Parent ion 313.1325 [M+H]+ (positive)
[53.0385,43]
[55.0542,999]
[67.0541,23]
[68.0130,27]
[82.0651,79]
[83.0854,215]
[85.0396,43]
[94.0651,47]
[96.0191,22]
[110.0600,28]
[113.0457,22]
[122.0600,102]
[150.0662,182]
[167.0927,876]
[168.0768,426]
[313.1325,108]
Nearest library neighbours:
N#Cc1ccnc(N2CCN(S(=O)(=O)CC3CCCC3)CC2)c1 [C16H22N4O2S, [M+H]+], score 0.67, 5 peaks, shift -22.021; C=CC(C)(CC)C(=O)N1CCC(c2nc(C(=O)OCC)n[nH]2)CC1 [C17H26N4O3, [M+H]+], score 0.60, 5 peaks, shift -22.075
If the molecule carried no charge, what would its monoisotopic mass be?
312.1256
Suggest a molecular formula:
C13H20N4O3S
Major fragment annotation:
167.0927 C7H11N4O+, 83.0854 C6H11+, 55.0542 C4H7+
Resolved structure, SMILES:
O=C(NS(=O)(=O)C1CCCCC1)c1cn(CC2CC2)nn1
MS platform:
Orbitrap ID-X, MSn scans merged into one pseudo-MS2
Energy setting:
NCE 15/20/40/60 merged
